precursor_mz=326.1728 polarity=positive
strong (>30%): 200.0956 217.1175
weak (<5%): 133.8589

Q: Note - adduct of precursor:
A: [M+H]+
Q: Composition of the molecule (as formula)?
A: C16H19N7O
Q: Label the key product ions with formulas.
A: 217.1175 C10H13N6+
Q: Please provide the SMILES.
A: Cc1ncccc1OC1CCN(c2nc(N)c3cnn(C)c3n2)C1
Q: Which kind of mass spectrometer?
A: Bruker timsTOF Pro 2
Q: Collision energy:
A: 40 eV
Q: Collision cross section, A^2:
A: 194.8
